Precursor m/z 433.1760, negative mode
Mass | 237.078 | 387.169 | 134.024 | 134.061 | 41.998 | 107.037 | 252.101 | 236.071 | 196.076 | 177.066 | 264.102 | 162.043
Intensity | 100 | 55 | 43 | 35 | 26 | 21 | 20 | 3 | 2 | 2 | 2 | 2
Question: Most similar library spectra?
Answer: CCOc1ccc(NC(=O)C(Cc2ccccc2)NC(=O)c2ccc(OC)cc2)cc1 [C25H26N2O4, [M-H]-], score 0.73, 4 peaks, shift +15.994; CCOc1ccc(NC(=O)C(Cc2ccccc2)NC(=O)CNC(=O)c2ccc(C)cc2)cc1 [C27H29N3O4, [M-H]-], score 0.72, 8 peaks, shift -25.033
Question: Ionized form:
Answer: [M+HCOO]-
Question: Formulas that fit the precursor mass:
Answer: C11H29ClN8O3S (+1.6 ppm), C24H24N2O3 (-2.3 ppm), C17H35ClFO2PS (+2.6 ppm); 48 CHNOPSFCl formulas within 5 ppm
Question: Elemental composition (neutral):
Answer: C24H24N2O3
Question: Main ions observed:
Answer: 387.169 C24H23N2O3-; 252.101 C16H14NO2-; 134.061 C8H8NO-; 134.024 C7H4NO2-; 107.037 C6H5NO-; 41.998 CNO-
Question: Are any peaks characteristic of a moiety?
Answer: 41.998 = cyanate
Question: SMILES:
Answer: c1(C)ccc(C(=O)NC(Cc2ccccc2)C(=O)Nc2ccc(OC)cc2)cc1
Question: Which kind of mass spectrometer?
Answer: Orbitrap ID-X, MSn scans merged into one pseudo-MS2
Question: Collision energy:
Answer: merged NCE 15/20/40/60
